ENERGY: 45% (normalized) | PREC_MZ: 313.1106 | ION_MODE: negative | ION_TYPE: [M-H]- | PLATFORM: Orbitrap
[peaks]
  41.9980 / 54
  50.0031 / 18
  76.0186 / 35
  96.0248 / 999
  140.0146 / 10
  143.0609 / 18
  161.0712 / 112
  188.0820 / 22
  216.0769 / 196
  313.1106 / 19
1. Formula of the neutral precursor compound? C16H15FN4O2
2. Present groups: amide, lactam, pyridine, aryl fluoride
3. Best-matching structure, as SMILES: O=C(NCc1cncc(N2CCCC2=O)c1)c1cncc(F)c1
4. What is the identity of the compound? 5-fluoro-N-{[5-(2-oxopyrrolidin-1-yl)pyridin-3-yl]methyl}pyridine-3-carboxamide
